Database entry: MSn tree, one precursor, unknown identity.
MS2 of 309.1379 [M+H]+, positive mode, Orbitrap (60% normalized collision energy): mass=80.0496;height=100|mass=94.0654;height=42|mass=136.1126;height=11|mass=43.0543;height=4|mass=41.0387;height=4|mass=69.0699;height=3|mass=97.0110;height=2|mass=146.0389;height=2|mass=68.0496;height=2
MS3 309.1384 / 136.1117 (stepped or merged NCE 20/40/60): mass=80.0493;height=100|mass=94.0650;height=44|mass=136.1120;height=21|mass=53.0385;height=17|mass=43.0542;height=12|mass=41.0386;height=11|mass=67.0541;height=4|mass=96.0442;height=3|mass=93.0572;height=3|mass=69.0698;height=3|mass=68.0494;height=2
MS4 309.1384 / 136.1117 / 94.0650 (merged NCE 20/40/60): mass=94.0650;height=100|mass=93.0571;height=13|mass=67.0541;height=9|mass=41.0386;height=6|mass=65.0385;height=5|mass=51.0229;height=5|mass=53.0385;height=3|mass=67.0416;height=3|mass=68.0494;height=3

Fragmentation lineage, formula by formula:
C14H21N4O2S+, minus C5H7N3O2S gives C9H14N+, minus C3H6 gives C6H8N+
Based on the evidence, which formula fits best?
C14H20N4O2S
Output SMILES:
COCc1nnc(NC(=O)C(CC(C)C)n2cccc2)s1
